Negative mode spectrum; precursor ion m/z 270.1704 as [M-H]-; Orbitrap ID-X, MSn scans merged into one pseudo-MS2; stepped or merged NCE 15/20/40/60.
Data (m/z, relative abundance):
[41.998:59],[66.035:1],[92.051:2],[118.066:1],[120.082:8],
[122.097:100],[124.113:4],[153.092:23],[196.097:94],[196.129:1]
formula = C14H25NO4
diagnostic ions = 41.998 = cyanate
smiles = CC(C)(C)OC(=O)NC(CC1CCCCC1)C(=O)O
name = Boc-dl-cha-oh
